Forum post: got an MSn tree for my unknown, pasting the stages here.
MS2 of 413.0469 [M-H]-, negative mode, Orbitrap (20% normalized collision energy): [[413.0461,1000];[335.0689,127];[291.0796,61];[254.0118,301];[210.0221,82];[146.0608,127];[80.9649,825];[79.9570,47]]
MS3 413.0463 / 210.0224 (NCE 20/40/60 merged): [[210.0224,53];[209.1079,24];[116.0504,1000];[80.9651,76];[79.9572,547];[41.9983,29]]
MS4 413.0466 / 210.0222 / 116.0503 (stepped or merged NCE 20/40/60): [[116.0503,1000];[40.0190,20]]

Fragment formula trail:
C16H17N2O7S2-, minus C7H9NO4S gives C9H8NO3S-, minus CH2O3S gives C8H6N-
Suggest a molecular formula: C16H18N2O7S2. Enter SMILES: N12C(=O)C(NC(=O)C(c3ccccc3)S(=O)(=O)O)C1SC(C)(C)C2C(=O)O. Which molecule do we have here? Sulbenicillin.
